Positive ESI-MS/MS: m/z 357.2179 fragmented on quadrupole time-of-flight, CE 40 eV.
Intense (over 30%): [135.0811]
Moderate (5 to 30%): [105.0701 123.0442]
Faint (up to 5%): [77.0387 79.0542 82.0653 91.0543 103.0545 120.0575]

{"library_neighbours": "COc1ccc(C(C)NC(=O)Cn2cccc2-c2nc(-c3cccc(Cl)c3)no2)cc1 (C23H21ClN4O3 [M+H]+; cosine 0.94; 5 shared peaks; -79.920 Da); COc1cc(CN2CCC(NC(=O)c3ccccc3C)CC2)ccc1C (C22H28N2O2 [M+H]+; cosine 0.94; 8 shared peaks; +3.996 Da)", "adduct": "[M+H]+", "candidate_formulas": "C21H28N2O3 (+1.8 ppm), C11H26F2N8O3 (+2.9 ppm), C10H28N8O6 (-7.2 ppm); 42 CHNOPSFCl formulas within 10 ppm", "formula": "C21H28N2O3", "fragments": "135.0811 C9H11O+; 123.0442 C7H7O2+; 105.0701 C8H9+", "rdbe": "9", "smiles": "COc1cc(CN2CCC(NC(=O)c3cc(C)oc3C)CC2)ccc1C"}
